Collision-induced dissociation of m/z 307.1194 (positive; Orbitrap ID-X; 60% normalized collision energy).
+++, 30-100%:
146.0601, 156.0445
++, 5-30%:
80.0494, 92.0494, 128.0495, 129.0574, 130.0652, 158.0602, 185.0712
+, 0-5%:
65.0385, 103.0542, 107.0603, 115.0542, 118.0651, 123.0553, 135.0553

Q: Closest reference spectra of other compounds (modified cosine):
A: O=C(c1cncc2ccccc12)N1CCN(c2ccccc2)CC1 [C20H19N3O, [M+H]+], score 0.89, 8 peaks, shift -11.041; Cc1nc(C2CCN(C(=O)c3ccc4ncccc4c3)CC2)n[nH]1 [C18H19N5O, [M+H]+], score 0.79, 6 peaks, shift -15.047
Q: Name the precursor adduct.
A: [M+H]+
Q: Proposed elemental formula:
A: C17H14N4O2
Q: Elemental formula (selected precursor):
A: C17H15N4O2+
Q: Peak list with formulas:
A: 158.0602 C10H8NO+, 156.0445 C10H6NO+, 130.0652 C9H8N+
Q: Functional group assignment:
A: amide; benzene ring; pyridine; pyrimidine
Q: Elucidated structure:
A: O=C(c1cncc2ccccc12)N1CCc2c(nc[nH]c2=O)C1
Q: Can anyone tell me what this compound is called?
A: 7-(isoquinoline-4-carbonyl)-3H,4H,5H,6H,7H,8H-pyrido[3,4-d]pyrimidin-4-one
